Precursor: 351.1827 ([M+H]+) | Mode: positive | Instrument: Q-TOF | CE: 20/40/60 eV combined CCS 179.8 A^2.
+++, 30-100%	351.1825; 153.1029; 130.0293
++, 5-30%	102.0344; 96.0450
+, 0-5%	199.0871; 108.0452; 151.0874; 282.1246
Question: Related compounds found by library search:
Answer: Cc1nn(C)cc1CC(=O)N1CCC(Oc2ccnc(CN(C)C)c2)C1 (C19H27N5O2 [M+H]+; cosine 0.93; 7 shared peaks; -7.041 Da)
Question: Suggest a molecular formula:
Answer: C20H22N4O2
Question: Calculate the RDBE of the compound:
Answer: 12
Question: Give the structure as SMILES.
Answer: c1cc(C#N)cc(C(=O)N2CCC(Oc3ccnc(CN(C)C)c3)C2)c1
